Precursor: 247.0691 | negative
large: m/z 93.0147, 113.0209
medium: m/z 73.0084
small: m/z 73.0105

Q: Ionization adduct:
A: [M-H]-
Q: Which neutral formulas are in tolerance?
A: C13H10F2N2O (+1.0 ppm), C10H11F3N2O2 (-3.6 ppm), C9H17N2O2PS (+6.2 ppm), C12H15ClF2O (-6.3 ppm); 19 CHNOPSFCl formulas within 10 ppm
Q: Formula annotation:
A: C13H10F2N2O
Q: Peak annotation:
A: 113.0209 C6H3F2-; 93.0147 C6H2F-; 73.0084 C6H-
Q: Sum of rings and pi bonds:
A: 9
Q: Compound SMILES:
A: Cc1cnccc1NC(=O)c1c(F)cccc1F
Q: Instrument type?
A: Bruker timsTOF Pro 2
Q: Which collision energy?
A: 40 eV
Q: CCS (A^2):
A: 153.1
